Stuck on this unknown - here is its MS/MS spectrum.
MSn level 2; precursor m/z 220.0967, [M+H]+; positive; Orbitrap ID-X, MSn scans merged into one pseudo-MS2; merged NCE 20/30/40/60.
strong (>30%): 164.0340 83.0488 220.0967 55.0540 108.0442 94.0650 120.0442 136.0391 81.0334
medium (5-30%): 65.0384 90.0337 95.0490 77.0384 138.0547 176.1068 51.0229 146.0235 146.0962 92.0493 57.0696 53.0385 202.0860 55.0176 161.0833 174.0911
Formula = C12H13NO3
Groups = carboxylic acid; amide; benzene ring
Smiles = CC1CC1C(=O)Nc1ccc(C(=O)O)cc1
